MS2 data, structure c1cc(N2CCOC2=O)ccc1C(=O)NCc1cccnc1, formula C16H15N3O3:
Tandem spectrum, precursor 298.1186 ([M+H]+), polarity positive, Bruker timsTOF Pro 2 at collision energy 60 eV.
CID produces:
high: 91.054, 117.058 [C8H7N+] | mid: 65.038, 77.039 [C6H5+], 89.038 [C7H5+], 90.046 [C7H6+], 92.050 [C6H6N+], 116.050 [C8H6N+], 146.060 [C9H8NO+], 190.050 [C10H8NO3+] | low: 80.049 [C5H6N+], 167.073, 194.085 [C13H10N2+]
